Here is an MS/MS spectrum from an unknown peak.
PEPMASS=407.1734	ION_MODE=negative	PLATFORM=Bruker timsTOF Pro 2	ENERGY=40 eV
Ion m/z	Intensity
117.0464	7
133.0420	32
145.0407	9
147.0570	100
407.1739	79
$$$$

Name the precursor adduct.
[M-H]-
Calc. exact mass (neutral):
408.1798
Give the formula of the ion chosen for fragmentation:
C22H23N4O4-
MS2 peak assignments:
147.0570 C8H7N2O-; 145.0407 C8H5N2O-; 133.0420 C7H5N2O-
m/z 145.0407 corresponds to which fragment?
C8H5N2O-
Product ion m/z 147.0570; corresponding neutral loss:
C14H16N2O3
Which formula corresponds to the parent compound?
C22H24N4O4
Number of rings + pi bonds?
13
What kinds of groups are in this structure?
amide; lactam; tertiary amine; benzene ring; piperazine
Can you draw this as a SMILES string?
c1(CN2CCN(CC(=O)N3CC(=O)Nc4ccccc43)CC2)ccc2c(c1)OCO2
